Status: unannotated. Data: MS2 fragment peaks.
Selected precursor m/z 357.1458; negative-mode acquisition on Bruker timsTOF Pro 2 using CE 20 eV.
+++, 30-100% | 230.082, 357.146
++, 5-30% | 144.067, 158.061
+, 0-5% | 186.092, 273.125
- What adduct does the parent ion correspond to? [M-H]-
- Identify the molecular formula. C19H22N2O5
- Can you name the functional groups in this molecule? carboxylic acid; amide; benzene ring; morpholine
- Propose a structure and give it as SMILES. c1ccccc1-c1cnc(CCCC(=O)N2CCOC(CC(=O)O)C2)o1
